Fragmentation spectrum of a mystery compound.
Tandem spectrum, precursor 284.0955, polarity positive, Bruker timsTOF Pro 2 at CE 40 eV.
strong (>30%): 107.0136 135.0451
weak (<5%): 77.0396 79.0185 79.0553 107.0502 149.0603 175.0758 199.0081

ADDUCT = [M+H]+
NEUTRAL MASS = 283.0878
PRECURSOR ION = C13H18NO4S+
FRAGMENTS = 135.0451 C8H7O2+, 107.0136 C6H3O2+
DIAGNOSTIC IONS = 77.0396 = phenyl
FORMULA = C13H17NO4S
RDBE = 6
GROUPS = sulfonamide; benzene ring
SMILES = CN(C1CCC1)S(=O)(=O)c1cccc2c1OCCO2
